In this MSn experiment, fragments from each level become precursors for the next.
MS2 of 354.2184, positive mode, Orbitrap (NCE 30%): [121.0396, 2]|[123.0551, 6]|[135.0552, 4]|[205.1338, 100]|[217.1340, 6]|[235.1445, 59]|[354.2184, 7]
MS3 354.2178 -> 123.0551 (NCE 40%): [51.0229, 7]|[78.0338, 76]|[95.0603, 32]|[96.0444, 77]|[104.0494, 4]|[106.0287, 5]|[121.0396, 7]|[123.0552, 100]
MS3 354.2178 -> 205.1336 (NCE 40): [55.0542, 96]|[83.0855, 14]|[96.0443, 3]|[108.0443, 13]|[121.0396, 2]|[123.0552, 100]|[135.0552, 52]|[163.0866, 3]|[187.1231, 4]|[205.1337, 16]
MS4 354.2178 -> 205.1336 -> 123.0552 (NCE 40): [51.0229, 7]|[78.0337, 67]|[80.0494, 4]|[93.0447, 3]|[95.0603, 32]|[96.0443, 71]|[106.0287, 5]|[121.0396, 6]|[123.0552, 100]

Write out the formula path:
C21H28N3O2+ -(C15H21NO)-> C6H7N2O+
C21H28N3O2+ -(C9H11NO)-> C12H17N2O+ -(C6H10)-> C6H7N2O+
ADDUCT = [M+H]+
FORMULA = C21H27N3O2
SMILES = C1Cc2ccccc2N1C(=O)c1cccnc1NCC(CC)(CC)CO
